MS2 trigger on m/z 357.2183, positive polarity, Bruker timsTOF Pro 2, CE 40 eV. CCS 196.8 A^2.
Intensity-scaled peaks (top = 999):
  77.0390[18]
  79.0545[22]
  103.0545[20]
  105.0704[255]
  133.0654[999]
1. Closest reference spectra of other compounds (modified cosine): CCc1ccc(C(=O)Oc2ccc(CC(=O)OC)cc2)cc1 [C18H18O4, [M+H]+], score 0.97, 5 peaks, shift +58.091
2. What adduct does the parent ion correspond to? [M+H]+
3. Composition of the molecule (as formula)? C21H28N2O3
4. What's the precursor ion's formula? C21H29N2O3+
5. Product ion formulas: 133.0654 C9H9O+; 105.0704 C8H9+
6. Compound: N-[2-(3,4-dimethoxyphenyl)-2-(dimethylamino)ethyl]-3,5-dimethylbenzamide
7. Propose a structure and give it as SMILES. COc1ccc(C(CNC(=O)c2cc(C)cc(C)c2)N(C)C)cc1OC
